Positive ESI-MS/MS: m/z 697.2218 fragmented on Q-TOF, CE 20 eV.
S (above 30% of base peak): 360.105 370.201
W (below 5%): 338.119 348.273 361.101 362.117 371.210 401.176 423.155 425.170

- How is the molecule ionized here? [2M+Na]+
- Determine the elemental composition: C15H14F3N5O
